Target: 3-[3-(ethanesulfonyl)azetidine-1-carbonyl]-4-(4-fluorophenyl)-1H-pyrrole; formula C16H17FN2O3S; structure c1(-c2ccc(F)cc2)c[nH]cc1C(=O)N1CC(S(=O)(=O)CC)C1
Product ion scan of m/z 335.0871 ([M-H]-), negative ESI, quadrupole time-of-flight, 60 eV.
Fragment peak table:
intense, >30%	158.041 [C10H5FN-]; 160.057 [C10H7FN-]; 185.053 [C11H6FN2-]; 200.038
moderate, 5-30%	63.963 [O2S-]; 93.002 [C2H5O2S-]; 138.034 [C10H4N-]; 159.048; 172.054; 186.037 [C11H5FNO-]; 226.053 [C10H12NO3S-]
faint, <5%	161.041; 186.075; 188.052 [C11H7FNO-]; 198.070; 213.047 [C12H6FN2O-]; 241.076
Ion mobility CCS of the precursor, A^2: 172.8
